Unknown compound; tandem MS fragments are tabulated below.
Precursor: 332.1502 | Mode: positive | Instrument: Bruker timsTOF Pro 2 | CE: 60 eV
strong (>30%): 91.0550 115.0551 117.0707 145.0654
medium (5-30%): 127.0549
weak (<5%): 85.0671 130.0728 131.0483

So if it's [M+H]+, the molecule itself is 332.1502 - 1.0073 = 331.1429 Da.
Of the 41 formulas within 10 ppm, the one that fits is C18H21NO5 (+2.9 ppm, RDBE 9).
Annotated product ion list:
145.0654 C10H9O+, loss of C8H13NO4
127.0549 C10H7+, loss of C8H15NO5
117.0707 C9H9+, loss of C9H13NO5
115.0551 C9H7+, loss of C9H15NO5
91.0550 C7H7+, loss of C11H15NO5
Everything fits 2-[2-(1-benzofuran-2-yl)-N-(oxan-4-yl)propanamido]acetic acid, C18H21NO5, SMILES CC(C(=O)N(CC(=O)O)C1CCOCC1)c1cc2ccccc2o1.
